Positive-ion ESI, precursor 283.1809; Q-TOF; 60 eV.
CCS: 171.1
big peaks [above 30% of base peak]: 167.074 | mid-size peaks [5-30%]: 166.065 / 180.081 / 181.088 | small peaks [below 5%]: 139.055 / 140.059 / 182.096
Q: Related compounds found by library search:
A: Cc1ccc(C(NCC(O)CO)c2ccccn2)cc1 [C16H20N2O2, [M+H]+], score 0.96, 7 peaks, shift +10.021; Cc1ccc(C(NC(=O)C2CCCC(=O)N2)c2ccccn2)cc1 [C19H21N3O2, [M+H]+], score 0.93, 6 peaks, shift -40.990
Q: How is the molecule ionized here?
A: [M+H]+
Q: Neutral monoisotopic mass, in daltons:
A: 282.1732
Q: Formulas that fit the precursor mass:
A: C18H22N2O (+1.5 ppm), C17H27ClO (-5.0 ppm), C12H27ClN2O3 (+9.2 ppm); 15 CHNOPSFCl formulas within 10 ppm
Q: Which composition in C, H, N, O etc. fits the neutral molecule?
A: C18H22N2O
Q: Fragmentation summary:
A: 180.081 C13H10N+, 167.074 C12H9N+, 166.065 C12H8N+
Q: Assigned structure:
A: Cc1ccc(C(NCC2(O)CCC2)c2ccccn2)cc1
